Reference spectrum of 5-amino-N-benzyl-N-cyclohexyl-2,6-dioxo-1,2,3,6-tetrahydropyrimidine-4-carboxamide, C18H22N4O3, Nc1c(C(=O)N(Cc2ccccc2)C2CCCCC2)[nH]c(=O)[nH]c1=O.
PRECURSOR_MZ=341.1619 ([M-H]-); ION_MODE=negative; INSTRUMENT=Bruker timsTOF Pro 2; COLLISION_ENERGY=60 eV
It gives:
{81.992|19 / 82.016|100 (C3H2N2O-) / 83.024|21 (C3H3N2O-) / 126.031|28 (C4H4N3O2-) / 171.057|27 / 172.041|22 / 199.050|27 / 242.056|25 (C12H8N3O3-)}
CCS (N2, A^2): 185.1
